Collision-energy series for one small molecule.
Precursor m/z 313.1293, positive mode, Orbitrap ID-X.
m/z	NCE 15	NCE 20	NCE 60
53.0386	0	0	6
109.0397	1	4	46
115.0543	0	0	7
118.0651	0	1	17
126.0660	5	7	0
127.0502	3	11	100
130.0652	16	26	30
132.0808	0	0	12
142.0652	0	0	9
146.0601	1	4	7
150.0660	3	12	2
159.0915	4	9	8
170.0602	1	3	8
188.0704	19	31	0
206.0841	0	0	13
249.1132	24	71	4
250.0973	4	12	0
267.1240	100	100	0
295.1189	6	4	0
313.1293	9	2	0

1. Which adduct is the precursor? [M+H]+
2. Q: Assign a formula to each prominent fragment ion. 267.1240 C15H15N4O+, 250.0973 C15H12N3O+, 249.1132 C15H13N4+, 188.0704 C11H10NO2+, 150.0660 C7H8N3O+, 132.0808 C9H10N+, 130.0652 C9H8N+, 118.0651 C8H8N+
3. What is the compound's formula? C16H16N4O3
4. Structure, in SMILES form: Cc1cc(C(=O)NC(Cc2c[nH]c3ccccc23)C(=O)O)n[nH]1
